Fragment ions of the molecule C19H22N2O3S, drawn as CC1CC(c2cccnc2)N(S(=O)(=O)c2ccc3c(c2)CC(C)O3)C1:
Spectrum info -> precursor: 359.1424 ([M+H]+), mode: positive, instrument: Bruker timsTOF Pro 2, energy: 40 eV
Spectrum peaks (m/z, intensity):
s, above 30% of base peak: 119.0608 [C7H7N2+] / 120.0686 [C7H8N2+] / 161.1077 [C10H13N2+] | m, 5-30%: 105.0452 [C6H5N2+] / 133.0653 [C9H9O+] / 149.0602 / 197.0271 [C9H9O3S+] / 359.1431 [C19H23N2O3S+]
